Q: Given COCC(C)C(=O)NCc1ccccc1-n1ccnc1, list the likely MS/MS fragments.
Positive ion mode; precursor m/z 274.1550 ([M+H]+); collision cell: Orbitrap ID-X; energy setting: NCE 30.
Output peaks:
[174.1026, 100] C10H12N3+
[157.0759, 56] C10H9N2+
[274.1553, 44] C15H20N3O2+
[73.0646, 23] C4H9O+
[224.1183, 12] C14H14N3+
[130.0652, 5] C9H8N+
[59.0490, 4] C3H7O+
[242.1288, 3] C14H16N3O+
[45.0335, 2] C2H5O+
[256.1454, 2] C15H18N3O+
